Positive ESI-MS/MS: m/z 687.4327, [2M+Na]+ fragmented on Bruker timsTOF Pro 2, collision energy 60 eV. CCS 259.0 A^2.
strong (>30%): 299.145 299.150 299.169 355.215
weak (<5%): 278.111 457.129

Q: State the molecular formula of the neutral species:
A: C18H28N4O2
Q: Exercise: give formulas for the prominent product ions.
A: 299.150 C16H19N4O2+
Q: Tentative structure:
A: CN(Cc1ccoc1)C(=O)Nc1cc(C(C)(C)C)nn1C(C)(C)C
Q: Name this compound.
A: 1-(1,3-di-tert-butyl-1H-pyrazol-5-yl)-3-[(furan-3-yl)methyl]-3-methylurea
